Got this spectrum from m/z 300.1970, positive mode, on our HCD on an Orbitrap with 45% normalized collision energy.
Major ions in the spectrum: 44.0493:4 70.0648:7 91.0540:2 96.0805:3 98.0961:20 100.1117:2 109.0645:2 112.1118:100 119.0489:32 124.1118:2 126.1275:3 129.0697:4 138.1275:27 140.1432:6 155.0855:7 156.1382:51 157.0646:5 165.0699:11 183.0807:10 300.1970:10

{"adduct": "[M+H]+", "formula": "C19H25NO2", "smiles": "c1cc(OCC(O)CN2CCC(C)CC2)cc2ccccc12"}
